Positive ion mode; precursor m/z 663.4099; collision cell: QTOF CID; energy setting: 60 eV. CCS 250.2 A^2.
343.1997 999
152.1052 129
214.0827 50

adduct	[2M+Na]+
neutral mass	320.2100
formula	C18H28N2O3
groups	phenol; methoxy; urea; benzene ring; piperidine
name	N-[2-(4-hydroxy-3,5-dimethylphenyl)ethyl]-4-methoxy-2-methylpiperidine-1-carboxamide
smiles	c1(C)cc(CCNC(=O)N2CCC(OC)CC2C)cc(C)c1O
